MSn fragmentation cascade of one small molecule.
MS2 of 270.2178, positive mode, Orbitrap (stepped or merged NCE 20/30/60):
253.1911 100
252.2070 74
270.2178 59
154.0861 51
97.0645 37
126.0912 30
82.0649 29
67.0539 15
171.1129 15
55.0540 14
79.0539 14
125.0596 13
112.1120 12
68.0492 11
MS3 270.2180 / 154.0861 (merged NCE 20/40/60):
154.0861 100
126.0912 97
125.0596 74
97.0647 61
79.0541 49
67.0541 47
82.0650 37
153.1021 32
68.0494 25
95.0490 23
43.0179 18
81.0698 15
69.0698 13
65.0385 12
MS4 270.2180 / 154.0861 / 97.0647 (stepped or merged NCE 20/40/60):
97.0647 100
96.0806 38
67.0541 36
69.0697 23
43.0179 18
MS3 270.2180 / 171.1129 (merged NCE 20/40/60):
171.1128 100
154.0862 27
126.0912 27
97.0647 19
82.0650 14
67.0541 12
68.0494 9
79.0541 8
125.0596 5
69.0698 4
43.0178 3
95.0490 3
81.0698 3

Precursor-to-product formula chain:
C14H28N3O2+, minus C6H16N2 gives C8H12NO2+, minus C2H3NO gives C6H9O+
C14H28N3O2+, minus C6H13N gives C8H15N2O2+
{"adduct": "[M+H]+", "formula": "C14H27N3O2", "smiles": "CCC(N)(CC)CNC(=O)C12CNCC1CCOC2"}
